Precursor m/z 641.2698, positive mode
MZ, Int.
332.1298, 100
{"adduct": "[2M+Na]+", "formula": "C16H23NO3S", "precursor_ion": "C32H46N2NaO6S2+", "instrument": "Bruker timsTOF Pro 2", "collision_energy": "40 eV", "ccs": "234.5"}
